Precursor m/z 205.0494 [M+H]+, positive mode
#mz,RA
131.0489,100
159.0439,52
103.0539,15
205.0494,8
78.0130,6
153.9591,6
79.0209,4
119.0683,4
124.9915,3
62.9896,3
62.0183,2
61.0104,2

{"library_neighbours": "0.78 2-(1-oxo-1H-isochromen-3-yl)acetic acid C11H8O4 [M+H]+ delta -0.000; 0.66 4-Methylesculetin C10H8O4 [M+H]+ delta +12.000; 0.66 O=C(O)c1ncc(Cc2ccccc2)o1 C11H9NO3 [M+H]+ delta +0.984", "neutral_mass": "204.0423", "formula": "C11H8O4", "fragments": "159.0439 C10H7O2+; 131.0489 C9H7O+; 103.0539 C8H7+", "smiles": "O=C(O)c1oc(=O)c2ccccc2c1C", "instrument": "Orbitrap ID-X", "collision_energy": "NCE 30%"}
